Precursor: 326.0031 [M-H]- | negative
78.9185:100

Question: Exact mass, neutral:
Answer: 327.0106
Question: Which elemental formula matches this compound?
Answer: C13H14BrNO4
Question: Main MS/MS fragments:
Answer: 78.9185 Br-
Question: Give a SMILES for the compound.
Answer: C1(C(=O)O)CCCN1C(=O)c1cc(OC)ccc1Br
Question: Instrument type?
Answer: Bruker timsTOF Pro 2
Question: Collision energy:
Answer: 60 eV
Question: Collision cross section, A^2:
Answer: 228.0
